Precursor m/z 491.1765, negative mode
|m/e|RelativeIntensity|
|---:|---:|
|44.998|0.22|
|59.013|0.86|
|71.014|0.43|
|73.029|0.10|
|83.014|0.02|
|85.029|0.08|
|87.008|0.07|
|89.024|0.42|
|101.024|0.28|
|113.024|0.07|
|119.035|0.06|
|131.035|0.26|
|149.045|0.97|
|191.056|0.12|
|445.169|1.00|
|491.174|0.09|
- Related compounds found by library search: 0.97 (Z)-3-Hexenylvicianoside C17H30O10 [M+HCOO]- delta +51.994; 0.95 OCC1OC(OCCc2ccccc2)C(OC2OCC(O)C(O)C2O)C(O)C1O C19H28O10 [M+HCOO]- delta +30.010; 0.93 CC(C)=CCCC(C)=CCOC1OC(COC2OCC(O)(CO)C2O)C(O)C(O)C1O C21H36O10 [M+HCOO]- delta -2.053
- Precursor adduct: [M+HCOO]-
- Formula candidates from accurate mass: C20H30O11 (-1.2 ppm), C25H26N4O2S (+1.5 ppm), C17H27F5N4O2S (+1.8 ppm), C23H31N2O3PS (-2.2 ppm), C13H28ClFN8O6 (-4.8 ppm); 103 CHNOPSFCl formulas within 5 ppm
- Molecular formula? C20H30O11
- Precursor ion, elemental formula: C21H31O13-
- Label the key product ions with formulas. 445.169 C20H29O11-; 149.045 C5H9O5-; 59.013 C2H3O2-
- Sum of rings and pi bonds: 6
- NP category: Shikimates and Phenylpropanoids; Phenylethanoids (C6-C2); Phenylethanoids
- Functional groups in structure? alcohol; methoxy; glycoside; benzene ring
- Canonical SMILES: COc1ccc(CCOC2OC(COC3OCC(O)C(O)C3O)C(O)C(O)C2O)cc1
- Which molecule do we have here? 2-(4-methoxyphenyl)ethyl 6-O-a-L-arabinopyranosyl-b-D-glucopyranoside
- Reported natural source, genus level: Rhodiola
- Instrument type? Orbitrap ID-X
- CE: merged NCE 15/20/60
